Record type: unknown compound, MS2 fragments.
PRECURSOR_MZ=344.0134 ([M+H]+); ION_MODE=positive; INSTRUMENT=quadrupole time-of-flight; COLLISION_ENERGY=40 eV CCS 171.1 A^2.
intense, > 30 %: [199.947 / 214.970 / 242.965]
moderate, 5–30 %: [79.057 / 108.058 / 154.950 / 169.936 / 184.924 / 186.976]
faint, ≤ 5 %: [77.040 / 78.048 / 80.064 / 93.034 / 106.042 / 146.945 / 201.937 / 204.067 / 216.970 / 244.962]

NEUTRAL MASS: 343.0055
PRECURSOR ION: C13H15BrNO5+
FRAGMENTS: 242.965 C9H8BrO3+; 214.970 C8H8BrO2+; 199.947 C7H5BrO2+; 186.976 C7H8BrO+; 154.950 C6H4Br+
DIAGNOSTIC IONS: 77.040 = phenyl
FORMULA: C13H14BrNO5
RDBE: 7
GROUPS: carboxylic acid, amide, methoxy, benzene ring, aryl bromide
SMILES: c1(Br)c(OC)cc(C(=O)NC2(C(=O)O)CC2)cc1OC
